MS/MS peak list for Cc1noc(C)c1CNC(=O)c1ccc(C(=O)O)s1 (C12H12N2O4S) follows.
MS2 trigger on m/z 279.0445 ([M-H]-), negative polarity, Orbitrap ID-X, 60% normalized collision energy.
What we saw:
41.998 12 CNO-; 49.008 15; 56.980 100; 65.998 2; 82.995 8 C4H3S-; 101.006 4 C4H5OS-; 126.001 20
